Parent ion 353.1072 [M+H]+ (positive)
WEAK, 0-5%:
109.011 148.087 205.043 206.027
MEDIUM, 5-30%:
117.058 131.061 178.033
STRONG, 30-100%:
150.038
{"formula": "C18H16N4O2S", "fragments": "178.033 C9H8NOS+; 150.038 C8H8NS+; 131.061 C8H7N2+; 117.058 C8H7N+", "smiles": "c1cccc2c1N(CC(=O)NCc1nc3ccccc3[nH]1)C(=O)CS2", "instrument": "Bruker timsTOF Pro 2", "collision_energy": "40 eV", "ccs": "181.9"}
